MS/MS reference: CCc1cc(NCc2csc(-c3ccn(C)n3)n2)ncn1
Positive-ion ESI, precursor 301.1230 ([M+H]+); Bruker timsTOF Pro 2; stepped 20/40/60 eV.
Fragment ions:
70.9951 (13) / 108.0560 (29) = C5H6N3+ / 124.0874 (2) = C6H10N3+ / 178.0439 (100) = C8H8N3S+ / 180.0404 (6) / 301.1234 (33) = C14H17N6S+
